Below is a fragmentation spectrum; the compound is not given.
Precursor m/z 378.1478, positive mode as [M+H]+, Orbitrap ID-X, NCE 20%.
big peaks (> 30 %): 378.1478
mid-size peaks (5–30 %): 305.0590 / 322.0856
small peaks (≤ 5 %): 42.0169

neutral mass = 377.1409
formula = C18H23N3O4S
rdbe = 9
smiles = CCC(C)NS(=O)(=O)c1ccc(OCC(=O)NCc2ccncc2)cc1
